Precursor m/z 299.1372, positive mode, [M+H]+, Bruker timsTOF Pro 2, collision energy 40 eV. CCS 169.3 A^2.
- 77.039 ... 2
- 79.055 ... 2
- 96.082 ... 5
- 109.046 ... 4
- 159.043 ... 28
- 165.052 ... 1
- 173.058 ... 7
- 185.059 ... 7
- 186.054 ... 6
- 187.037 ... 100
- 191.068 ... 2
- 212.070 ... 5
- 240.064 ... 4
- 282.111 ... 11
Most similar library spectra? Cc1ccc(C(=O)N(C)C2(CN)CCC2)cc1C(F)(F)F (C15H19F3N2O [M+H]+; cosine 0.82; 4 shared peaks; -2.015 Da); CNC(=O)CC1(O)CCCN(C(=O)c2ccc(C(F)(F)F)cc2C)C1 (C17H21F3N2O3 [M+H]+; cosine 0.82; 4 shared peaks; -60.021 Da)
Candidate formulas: C17H21ClF2 (-0.2 ppm), C12H18F4N2O2 (-1.7 ppm), C15H17F3N2O (+2.1 ppm), C12H21F3N2OS (-9.2 ppm); 34 CHNOPSFCl formulas within 10 ppm
Deduce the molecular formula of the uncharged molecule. C15H17F3N2O
What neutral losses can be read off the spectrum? H3N (ammonia) to 282.111
Functional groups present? amide, primary amine, benzene ring, pyrrolidine, trifluoromethyl
Putative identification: 1-{2-[4-methyl-3-(trifluoromethyl)benzoyl]-2-azabicyclo[2.1.1]hexan-1-yl}methanamine
SMILES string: Cc1ccc(C(=O)N2CC3CC2(CN)C3)cc1C(F)(F)F
